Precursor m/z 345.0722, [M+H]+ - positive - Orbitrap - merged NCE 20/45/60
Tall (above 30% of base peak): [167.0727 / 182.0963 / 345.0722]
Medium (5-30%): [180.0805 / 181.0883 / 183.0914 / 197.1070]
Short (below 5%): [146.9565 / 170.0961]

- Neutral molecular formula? C17H16N2O2S2
- Any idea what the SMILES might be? Cc1cccc(-c2ncccc2CNS(=O)(=O)c2cccs2)c1
- What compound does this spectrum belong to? N-{[2-(3-METHYLPHENYL)PYRIDIN-3-YL]METHYL}THIOPHENE-2-SULFONAMIDE
